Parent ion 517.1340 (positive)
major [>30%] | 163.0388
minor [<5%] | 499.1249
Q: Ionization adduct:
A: [M+H]+
Q: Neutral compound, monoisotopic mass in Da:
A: 516.1268
Q: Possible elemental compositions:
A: C25H24O12 (-0.1 ppm), C22H16F4N8O3 (-2.8 ppm), C14H26F2N2O16 (+3.3 ppm); 289 CHNOPSFCl formulas within 5 ppm
Q: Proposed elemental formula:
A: C25H24O12
Q: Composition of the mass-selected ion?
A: C25H25O12+
Q: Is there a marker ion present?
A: 163.0388 = caffeoyl acylium
Q: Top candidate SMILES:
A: c1(C=CC(=O)OC2CC(O)(C(=O)O)CC(O)C2OC(=O)C=Cc2ccc(O)c(O)c2)ccc(O)c(O)c1
Q: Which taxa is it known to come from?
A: Ipomoea batatas, Cynara cardunculus, Coffea canephora and others
Q: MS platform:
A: Orbitrap ID-X
Q: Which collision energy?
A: 15% (normalized)
